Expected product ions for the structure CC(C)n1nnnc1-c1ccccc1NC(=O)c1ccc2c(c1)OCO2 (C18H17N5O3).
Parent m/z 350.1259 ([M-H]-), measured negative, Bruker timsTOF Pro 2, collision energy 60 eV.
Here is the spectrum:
peak_list <- data.frame(mzs = c(93.035, 102.035, 118.029, 121.029, 131.049, 131.061, 132.057, 142.041, 143.025, 158.036, 158.072, 180.068, 221.060, 235.051, 249.054, 250.062),
  intensities = c(10, 4, 4, 3, 10, 3, 15, 5, 6, 100, 4, 2, 6, 4, 4, 9))
CCS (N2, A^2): 182.0
